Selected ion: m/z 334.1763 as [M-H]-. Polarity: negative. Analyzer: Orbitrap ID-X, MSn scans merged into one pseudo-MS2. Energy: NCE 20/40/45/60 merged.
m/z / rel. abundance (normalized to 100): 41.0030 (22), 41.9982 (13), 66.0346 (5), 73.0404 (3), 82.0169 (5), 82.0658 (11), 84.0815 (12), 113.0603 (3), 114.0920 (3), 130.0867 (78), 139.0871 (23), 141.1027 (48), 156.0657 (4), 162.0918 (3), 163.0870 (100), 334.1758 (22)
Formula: C17H25N3O4
Smiles: c12cc(=O)n(CC(=O)NC(CC(C)C)C(=O)O)nc1CCCCC2
